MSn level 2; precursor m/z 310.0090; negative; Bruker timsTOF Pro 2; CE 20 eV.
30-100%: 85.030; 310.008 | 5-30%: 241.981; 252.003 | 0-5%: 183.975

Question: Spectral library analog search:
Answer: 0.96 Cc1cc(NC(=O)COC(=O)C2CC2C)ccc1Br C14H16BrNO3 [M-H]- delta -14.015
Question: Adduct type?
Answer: [M-H]-
Question: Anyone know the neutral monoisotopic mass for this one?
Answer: 311.0157
Question: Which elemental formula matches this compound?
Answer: C13H14BrNO3
Question: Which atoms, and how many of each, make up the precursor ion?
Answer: C13H13BrNO3-
Question: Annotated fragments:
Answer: 252.003 C11H11BrNO-, 241.981 C9H9BrNO2-, 85.030 C4H5O2-
Question: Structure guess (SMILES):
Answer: Cc1cc(NC(=O)COC(=O)C2CC2)ccc1Br
